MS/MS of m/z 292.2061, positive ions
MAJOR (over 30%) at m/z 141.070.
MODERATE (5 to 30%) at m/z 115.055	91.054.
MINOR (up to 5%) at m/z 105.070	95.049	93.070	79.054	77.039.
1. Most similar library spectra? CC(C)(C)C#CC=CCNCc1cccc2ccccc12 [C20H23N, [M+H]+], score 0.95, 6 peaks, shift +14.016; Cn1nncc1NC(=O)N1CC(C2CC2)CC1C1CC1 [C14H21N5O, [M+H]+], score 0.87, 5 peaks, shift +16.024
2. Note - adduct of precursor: [M+H]+
3. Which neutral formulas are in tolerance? C21H25N (+0.4 ppm), C11H23F2N7 (+1.8 ppm), C13H29N3O2S (+2.7 ppm), C18H26FNO (-3.5 ppm)
4. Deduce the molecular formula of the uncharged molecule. C21H25N
5. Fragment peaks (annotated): 141.070 C11H9+; 115.055 C9H7+; 91.054 C7H7+; 79.054 C6H7+; 77.039 C6H5+
6. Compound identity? terbinafine
7. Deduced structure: CN(CC=CC#CC(C)(C)C)Cc1cccc2ccccc12
8. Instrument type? Orbitrap ID-X
9. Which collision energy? NCE 60%
